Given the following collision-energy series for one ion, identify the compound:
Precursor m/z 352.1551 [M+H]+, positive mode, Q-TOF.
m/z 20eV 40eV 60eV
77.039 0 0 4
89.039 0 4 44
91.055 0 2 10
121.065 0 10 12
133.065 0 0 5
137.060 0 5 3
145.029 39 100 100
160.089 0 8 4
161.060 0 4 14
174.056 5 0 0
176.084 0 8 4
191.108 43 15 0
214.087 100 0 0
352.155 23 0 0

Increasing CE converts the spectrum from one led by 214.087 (C13H12NO2+) to one led by 145.029 (C9H5O2+).
formula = C21H21NO4
smiles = COc1ccc(OC)c(C2CCCN2C(=O)c2cc3ccccc3o2)c1
